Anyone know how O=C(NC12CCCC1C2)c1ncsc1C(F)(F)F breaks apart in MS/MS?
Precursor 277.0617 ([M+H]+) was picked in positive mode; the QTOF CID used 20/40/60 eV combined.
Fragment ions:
tall: 124.967,151.978 [C4HF3NS+],179.973 [C5HF3NOS+],197.000 [C5H4F3N2OS+]
medium: 68.995 [CF3+],79.054 [C6H7+],81.070 [C6H9+],176.993 [C5H3F2N2OS+],277.063 [C11H12F3N2OS+]
short: 77.039 [C6H5+],124.076 [C7H10NO+],136.981,152.962,153.974,198.996,257.055 [C11H11F2N2OS+],259.052 [C11H10F3N2S+]
Collision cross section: 153.8
